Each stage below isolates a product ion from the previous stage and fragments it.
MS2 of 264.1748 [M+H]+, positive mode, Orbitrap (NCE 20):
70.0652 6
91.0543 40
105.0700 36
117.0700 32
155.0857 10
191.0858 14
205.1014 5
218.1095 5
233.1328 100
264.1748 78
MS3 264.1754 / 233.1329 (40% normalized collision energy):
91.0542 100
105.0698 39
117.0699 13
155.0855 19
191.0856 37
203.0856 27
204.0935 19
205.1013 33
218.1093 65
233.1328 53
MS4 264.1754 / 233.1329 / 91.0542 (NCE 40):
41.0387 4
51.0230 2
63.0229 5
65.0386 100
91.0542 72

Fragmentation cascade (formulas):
C19H22N+, minus CH5N gives C18H17+, minus C11H10 gives C7H7+
Provide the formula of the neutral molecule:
C19H21N
Output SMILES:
CNCCC=C1c2ccccc2CCc2ccccc21
What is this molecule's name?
nortriptyline
